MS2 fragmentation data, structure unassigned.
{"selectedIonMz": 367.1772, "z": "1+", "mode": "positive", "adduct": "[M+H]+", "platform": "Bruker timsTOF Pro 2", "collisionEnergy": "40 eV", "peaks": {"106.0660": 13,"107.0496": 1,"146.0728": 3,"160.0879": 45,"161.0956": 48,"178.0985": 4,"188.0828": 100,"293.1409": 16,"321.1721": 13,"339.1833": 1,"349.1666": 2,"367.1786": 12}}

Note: [M+H]+ assumed; M = 367.1772 - 1.0073 = 366.1699 Da.
formula_candidates=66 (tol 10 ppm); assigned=C20H22N4O3; error=+2.0 ppm; rdbe=12
Explained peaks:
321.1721 C19H21N4O+, loss of formic acid (or H2O + CO) (CH2O2)
293.1409 C17H17N4O+, loss of C3H6O2
188.0828 C10H10N3O+, loss of C10H13NO2
160.0879 C9H10N3+, loss of C11H13NO3
106.0660 C7H8N+, loss of C13H15N3O3
Structural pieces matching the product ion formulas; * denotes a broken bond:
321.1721 *C(C)Cc1ccc(NC(=O)c2cc(C)nc3c2c(C)nn3C)cc1
293.1409 *Cc1ccc(NC(=O)c2cc(C)nc3c2c(C)nn3C)cc1
188.0828 *C(=O)c1cc(C)nc2c1c(C)nn2C
160.0879 *c1cc(C)nc2c1c(C)nn2C
Best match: Cc1cc(C(=O)Nc2ccc(CC(C)C(=O)O)cc2)c2c(C)nn(C)c2n1 [C20H22N4O3]
